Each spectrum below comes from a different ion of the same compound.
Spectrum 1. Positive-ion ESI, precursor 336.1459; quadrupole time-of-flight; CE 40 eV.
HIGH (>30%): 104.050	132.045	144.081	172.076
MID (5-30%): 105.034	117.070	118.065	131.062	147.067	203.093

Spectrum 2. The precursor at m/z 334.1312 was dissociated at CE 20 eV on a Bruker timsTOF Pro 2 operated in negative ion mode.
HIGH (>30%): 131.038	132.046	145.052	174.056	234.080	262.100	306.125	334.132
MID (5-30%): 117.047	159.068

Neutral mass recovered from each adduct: 335.1386 from 336.1459 as [M+H]+; 335.1385 from 334.1312 as [M-H]-.
FORMULA: C18H17N5O2
FRAGMENTS: from the [M+H]+ precursor, 172.076 C11H10NO+, 144.081 C10H10N+, 132.045 C8H6NO+, 118.065 C8H8N+, 104.050 C7H6N+
SMILES: OC(COc1cccc2[nH]ccc12)Cn1nnc(-c2ccccc2)n1
NAME: 1-(1H-indol-4-yloxy)-3-(5-phenyl-2H-1,2,3,4-tetrazol-2-yl)propan-2-ol
